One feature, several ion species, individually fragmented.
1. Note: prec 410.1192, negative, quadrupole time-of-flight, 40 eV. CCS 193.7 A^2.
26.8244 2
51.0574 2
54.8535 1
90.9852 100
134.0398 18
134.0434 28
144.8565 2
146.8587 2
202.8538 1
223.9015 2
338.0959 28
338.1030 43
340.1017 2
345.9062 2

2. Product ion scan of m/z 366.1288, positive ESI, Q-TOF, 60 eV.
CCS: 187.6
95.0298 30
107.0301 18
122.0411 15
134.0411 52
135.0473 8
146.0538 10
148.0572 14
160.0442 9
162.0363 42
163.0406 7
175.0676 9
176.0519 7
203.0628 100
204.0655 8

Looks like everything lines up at 365.1210 from 410.1192 as [M+HCOO]-; 365.1215 from 366.1288 as [M+H]+ neutral.
formula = C17H20FN3O3S
fragments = from the [M+H]+ precursor, 175.0676 C10H8FN2+; 95.0298 C6H4F+
smiles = Cc1nn(-c2cccc(F)c2)cc1C(=O)N1CCS(=O)(=O)CC(C)C1
name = 4-[1-(3-fluorophenyl)-3-methyl-1H-pyrazole-4-carbonyl]-6-methyl-1lambda6,4-thiazepane-1,1-dione
